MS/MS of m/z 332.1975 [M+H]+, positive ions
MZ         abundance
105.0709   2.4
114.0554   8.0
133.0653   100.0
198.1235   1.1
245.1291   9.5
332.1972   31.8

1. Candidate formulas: C18H25N3O3 (+1.9 ppm), C16H30NO4P (-3.1 ppm), C17H30ClNO3 (-3.6 ppm), C12H27F2N3O5 (-5.0 ppm); 23 CHNOPSFCl formulas within 10 ppm
2. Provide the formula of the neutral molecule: C18H25N3O3
3. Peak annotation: 245.1291 C14H17N2O2+, 133.0653 C9H9O+, 114.0554 C5H8NO2+
4. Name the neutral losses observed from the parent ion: C4H9NO (morpholine) to 245.1291
5. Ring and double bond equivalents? 8
6. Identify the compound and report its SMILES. C1CN(C(=O)N2CCN(C(=O)c3cc(C)cc(C)c3)CC2)CCO1
7. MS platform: Bruker timsTOF Pro 2
8. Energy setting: 20 eV
9. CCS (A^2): 181.5
